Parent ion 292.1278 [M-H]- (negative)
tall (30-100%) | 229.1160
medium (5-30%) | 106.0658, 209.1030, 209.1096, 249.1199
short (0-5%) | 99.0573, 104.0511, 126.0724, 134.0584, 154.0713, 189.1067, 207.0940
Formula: C12H18F3N3O2
Rdbe: 4
Smiles: C1(NC(N)=O)(C(=O)NC2CCC(C(F)(F)F)CC2)CC1
Name: 1-(carbamoylamino)-N-[4-(trifluoromethyl)cyclohexyl]cyclopropane-1-carboxamide
Instrument: Bruker timsTOF Pro 2
Collision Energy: 40 eV
Ccs: 165.7
